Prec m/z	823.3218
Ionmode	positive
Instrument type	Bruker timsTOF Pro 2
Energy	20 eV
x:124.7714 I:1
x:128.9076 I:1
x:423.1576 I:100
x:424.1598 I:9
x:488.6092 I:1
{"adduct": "[2M+Na]+", "formula": "C22H20N6O2"}
